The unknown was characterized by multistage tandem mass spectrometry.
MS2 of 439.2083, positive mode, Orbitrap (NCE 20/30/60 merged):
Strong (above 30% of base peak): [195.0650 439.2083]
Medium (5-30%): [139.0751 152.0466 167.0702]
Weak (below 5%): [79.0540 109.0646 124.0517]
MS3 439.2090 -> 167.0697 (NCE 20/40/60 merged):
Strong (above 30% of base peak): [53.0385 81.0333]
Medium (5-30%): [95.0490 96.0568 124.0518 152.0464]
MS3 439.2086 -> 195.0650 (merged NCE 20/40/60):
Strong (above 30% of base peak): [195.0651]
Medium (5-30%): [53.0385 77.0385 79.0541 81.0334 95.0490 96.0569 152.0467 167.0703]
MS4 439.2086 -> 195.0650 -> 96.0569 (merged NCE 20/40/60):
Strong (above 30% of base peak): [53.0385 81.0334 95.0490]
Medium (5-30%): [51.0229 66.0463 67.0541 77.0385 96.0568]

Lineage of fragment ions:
C22H27N6O4+ -(C13H16N6O)-> C9H11O3+
C22H27N6O4+ -(C12H16N6)-> C10H11O4+ -(C4H3O3)-> C6H8O+
Which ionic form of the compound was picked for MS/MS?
[M+H]+
Which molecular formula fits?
C22H26N6O4
Compound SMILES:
COc1cc(C(=O)N2CC3CN(c4ncnc5c4ncn5C)CC3C2)cc(OC)c1OC
